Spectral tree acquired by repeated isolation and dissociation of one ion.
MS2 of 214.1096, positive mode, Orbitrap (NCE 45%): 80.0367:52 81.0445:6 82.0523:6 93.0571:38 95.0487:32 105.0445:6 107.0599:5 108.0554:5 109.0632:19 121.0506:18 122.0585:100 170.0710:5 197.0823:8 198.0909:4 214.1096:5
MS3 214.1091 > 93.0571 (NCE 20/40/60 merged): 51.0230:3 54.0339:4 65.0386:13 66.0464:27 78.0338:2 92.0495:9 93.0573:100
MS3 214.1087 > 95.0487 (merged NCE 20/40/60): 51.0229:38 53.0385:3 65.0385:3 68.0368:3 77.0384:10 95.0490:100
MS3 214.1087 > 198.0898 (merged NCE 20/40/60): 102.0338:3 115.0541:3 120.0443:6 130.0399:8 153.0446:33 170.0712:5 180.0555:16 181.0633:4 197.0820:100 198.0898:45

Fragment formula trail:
C11H12N5+ -(H2N)-> C11H10N4+
1. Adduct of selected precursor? [M+H]+
2. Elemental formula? C11H11N5
3. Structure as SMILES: Nc1ccc(N=Nc2ccccc2)c(N)n1
4. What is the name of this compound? phenazopyridine
